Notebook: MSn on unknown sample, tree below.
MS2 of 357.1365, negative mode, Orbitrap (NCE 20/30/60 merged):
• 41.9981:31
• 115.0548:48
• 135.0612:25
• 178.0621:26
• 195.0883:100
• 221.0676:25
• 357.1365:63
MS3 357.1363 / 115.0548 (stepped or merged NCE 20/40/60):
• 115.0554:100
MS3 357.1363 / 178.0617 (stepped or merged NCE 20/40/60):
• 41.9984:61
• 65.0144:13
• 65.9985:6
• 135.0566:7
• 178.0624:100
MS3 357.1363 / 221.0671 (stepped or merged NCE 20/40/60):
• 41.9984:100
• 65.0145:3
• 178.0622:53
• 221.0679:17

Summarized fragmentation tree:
C18H18FN4O3-, minus C9H11FN4O3 gives C9H7-
C18H18FN4O3-, minus C10H10FNO gives C8H8N3O2-
C18H18FN4O3-, minus C9H9F gives C9H9N4O3-
Adduct: [M-H]-
Formula: C18H19FN4O3
Smiles: O=C(CC=Cc1ccccc1F)NC1CCN(c2cc(=O)[nH]c(=O)[nH]2)C1
Name: N-[(3S)-1-(2,6-dioxo-1,2,3,6-tetrahydropyrimidin-4-yl)pyrrolidin-3-yl]-4-(2-fluorophenyl)but-3-enamide
